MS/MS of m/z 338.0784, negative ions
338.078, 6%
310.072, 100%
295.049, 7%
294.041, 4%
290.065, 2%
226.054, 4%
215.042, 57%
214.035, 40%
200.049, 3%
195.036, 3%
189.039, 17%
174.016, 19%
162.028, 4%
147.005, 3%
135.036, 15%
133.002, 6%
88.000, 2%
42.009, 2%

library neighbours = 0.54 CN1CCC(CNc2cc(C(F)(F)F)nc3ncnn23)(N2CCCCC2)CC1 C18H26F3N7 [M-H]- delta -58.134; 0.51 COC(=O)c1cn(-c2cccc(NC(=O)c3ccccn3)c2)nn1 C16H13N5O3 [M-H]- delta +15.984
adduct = [M-H]-
formula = C13H9F4N7
fragments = 294.041 C12H4F4N5-, 226.054 C11H5FN5-, 162.028 C5H3F3N3-
smiles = CNc1ncc(-c2nnnn2-c2ccc(F)cc2)c(C(F)(F)F)n1
name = N-[5-[1-(4-fluorophenyl)-1H-tetraazol-5-yl]-4-(trifluoromethyl)-2-pyrimidinyl]-N-methylamine
instrument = Orbitrap ID-X
collision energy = NCE 20/30/60 merged
